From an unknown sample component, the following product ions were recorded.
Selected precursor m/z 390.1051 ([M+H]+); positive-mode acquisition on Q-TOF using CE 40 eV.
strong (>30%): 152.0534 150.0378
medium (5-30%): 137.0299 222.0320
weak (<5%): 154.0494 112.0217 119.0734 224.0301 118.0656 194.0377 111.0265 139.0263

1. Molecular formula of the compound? C19H20ClN3O2S
2. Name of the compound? 2-chloro-N-[cyclopropyl(4-methyl-1,3-thiazol-2-yl)methyl]-5-(2-oxopyrrolidin-1-yl)benzamide
3. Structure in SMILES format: Cc1csc(C(NC(=O)c2cc(N3CCCC3=O)ccc2Cl)C2CC2)n1
